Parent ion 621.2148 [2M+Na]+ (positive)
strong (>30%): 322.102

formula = C13H21N3OS2
fragments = 322.102 C13H21N3NaOS2+
instrument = Bruker timsTOF Pro 2
collision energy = 20 eV
ccs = 239.5
